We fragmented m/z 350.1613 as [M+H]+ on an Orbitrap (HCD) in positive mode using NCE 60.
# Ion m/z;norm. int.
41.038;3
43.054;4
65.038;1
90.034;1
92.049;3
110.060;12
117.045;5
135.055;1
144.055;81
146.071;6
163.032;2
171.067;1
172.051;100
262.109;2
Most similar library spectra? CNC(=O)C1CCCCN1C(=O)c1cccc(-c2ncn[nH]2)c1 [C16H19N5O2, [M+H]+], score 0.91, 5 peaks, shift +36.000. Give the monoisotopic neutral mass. 349.1539. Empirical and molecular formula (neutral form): C19H19N5O2. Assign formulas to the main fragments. 172.051 C9H6N3O+, 146.071 C8H8N3+, 144.055 C8H6N3+, 117.045 C7H5N2+, 92.049 C6H6N+, 43.054 C3H7+, 41.038 C3H5+. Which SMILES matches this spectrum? CC(C)C(=O)Nc1cccc(NC(=O)c2cccc(-c3ncn[nH]3)c2)c1.
